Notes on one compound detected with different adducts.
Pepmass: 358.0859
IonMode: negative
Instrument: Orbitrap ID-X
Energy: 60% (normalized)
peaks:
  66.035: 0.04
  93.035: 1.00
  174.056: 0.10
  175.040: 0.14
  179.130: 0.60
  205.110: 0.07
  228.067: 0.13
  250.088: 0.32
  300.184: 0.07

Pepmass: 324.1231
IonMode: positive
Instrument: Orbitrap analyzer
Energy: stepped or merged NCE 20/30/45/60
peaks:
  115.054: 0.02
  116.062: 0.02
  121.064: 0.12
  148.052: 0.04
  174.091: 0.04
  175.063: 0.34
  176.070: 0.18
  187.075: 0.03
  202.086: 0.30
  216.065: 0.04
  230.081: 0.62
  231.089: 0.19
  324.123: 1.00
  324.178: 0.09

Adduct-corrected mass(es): 323.1165 from 358.0859 as [M+Cl]-; 323.1158 from 324.1231 as [M+H]+.
- What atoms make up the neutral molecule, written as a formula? C19H17NO4
- Write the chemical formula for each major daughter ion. from the [M+Cl]- precursor, 250.088 C16H12NO2-, 228.067 C13H10NO3-, 174.056 C10H8NO2-, 93.035 C6H5O-
- Proposed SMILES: Cc1cc(=O)oc2cc(NC(=O)C(C)Oc3ccccc3)ccc12
